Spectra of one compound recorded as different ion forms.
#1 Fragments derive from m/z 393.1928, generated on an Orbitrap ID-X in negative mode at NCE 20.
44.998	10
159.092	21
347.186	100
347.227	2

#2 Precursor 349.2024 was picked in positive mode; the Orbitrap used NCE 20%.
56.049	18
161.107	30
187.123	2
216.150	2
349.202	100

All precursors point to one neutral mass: 348.1946 from 393.1928 as [M+HCOO]-, 348.1951 from 349.2024 as [M+H]+.
What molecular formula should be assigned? C21H24N4O. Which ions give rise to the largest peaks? from the [M+HCOO]- precursor, 347.186 C21H23N4O-, 159.092 C10H11N2-. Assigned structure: n1(C2CN(C(=O)Nc3ccc(C)cc3)C2)c(C(C)C)nc2ccccc21.
